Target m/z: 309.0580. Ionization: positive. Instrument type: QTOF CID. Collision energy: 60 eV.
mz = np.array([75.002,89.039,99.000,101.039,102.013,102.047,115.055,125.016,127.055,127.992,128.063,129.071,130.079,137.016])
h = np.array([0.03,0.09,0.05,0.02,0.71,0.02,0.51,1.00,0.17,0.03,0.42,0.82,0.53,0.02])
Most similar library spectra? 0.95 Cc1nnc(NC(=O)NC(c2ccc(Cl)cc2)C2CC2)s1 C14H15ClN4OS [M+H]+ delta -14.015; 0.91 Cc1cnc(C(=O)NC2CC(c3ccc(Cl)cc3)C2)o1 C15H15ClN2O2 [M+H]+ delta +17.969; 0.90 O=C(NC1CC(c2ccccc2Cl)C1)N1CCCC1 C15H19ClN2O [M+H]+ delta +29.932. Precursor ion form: [M+H]+. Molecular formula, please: C13H13ClN4OS. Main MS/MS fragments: 130.079 C10H10+; 129.071 C10H9+; 128.063 C10H8+; 115.055 C9H7+; 102.013 C2H4N3S+. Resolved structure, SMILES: n1ncsc1NC(=O)NC(c1ccc(Cl)cc1)C1CC1.
